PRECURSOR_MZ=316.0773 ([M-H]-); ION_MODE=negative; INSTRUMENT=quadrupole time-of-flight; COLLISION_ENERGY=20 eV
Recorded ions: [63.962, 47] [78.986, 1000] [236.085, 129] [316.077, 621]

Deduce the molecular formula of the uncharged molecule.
C14H20ClNO3S
Which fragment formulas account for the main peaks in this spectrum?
236.085 C13H15ClNO-, 78.986 CH3O2S-, 63.962 O2S-
How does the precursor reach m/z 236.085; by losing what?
CH4O2S
SMILES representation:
CCC(CC)(CNC(=O)c1cccc(Cl)c1)S(C)(=O)=O
